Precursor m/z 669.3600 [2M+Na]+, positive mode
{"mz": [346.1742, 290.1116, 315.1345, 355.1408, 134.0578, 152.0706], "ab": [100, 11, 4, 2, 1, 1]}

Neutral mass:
323.1845
Elemental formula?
C16H25N3O4
Main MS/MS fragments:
346.1742 C16H25N3NaO4+; 290.1116 C12H17N3NaO4+
Anyone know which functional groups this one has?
carboxylic acid, amide, pyrrolidine
Report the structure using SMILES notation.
CC(C)(C)c1noc(CCCC(=O)N2CCCC2CC(=O)O)n1
Instrument:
Bruker timsTOF Pro 2
CE:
20/40/60 eV combined
CCS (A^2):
244.4
